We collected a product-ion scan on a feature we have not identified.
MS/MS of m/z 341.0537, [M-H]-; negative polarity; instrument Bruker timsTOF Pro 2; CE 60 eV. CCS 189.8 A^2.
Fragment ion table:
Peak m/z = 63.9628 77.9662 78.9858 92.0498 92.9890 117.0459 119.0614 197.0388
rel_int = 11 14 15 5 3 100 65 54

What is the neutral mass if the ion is [M-H]-? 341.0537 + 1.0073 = 342.0610 Da.
Tolerance 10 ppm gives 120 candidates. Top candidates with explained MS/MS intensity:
C10H13F3N4O4S 0.0 ppm, 100%
C15H16ClFN2O2S +1.4 ppm, 100%
C11H17F2N2O4PS -1.4 ppm, 100%
C13H15FN4O2S2 -3.1 ppm, 100%
Explained-intensity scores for C15H16ClFN2O2S and C10H13F3N4O4S are indistinguishable; the molecular formula is C15H16ClFN2O2S (+1.4 ppm, RDBE 8).
Breaking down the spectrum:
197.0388 C8H9N2O2S-, loss of C7H6ClF
119.0614 C7H7N2-, loss of C8H8ClFO2S
117.0459 C7H5N2-, loss of C8H10ClFO2S
92.0498 C6H6N-, loss of C9H9ClFNO2S
78.9858 CH3O2S-, loss of C14H12ClFN2
77.9662 NO2S-, loss of C15H15ClFN
63.9628 O2S-, loss of C15H15ClFN2
Putative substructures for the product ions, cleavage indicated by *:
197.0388 *Nc1ccc(CNS(C)(=O)=O)cc1
119.0614 *NCc1ccc(N*)cc1
117.0459 *NCc1ccc(N*)cc1
92.0498 *Nc1ccc(*)cc1
Annotation: CS(=O)(=O)NCc1ccc(NCc2ccc(Cl)c(F)c2)cc1, C15H16ClFN2O2S
